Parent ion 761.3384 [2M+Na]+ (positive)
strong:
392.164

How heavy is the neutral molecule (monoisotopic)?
369.1740
What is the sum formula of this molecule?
C22H24FNO3
Which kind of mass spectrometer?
Bruker timsTOF Pro 2
Energy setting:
40 eV
CCS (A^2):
276.2
